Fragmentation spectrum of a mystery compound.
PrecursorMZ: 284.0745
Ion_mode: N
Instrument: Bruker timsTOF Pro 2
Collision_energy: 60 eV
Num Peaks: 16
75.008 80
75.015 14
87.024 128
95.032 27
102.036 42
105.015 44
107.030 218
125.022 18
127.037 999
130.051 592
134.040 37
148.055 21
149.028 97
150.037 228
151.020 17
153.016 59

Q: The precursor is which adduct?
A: [M-H]-
Q: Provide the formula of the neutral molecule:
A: C13H13F2NO4
Q: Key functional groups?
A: carboxylic acid; amide; benzene ring; aryl fluoride
Q: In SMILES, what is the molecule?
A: O=C(Cc1c(F)cccc1F)NC1CCOC1C(=O)O
